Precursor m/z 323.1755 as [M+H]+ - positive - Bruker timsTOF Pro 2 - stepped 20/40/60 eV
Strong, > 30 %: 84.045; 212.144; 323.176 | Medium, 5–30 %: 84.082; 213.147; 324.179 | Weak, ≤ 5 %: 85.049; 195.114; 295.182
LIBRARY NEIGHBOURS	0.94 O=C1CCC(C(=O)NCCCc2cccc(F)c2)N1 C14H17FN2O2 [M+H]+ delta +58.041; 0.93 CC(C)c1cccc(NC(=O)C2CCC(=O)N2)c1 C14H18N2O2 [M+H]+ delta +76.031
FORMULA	C20H22N2O2
PRECURSOR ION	C20H23N2O2+
FRAGMENTS	212.144 C15H18N+; 84.082 C5H10N+; 84.045 C4H6NO+
GROUPS	amide, lactam, benzene ring, piperidine
NAME	5-[4-(naphthalen-1-yl)piperidine-1-carbonyl]pyrrolidin-2-one
SMILES	C1CC(C(=O)N2CCC(c3cccc4ccccc34)CC2)NC1=O
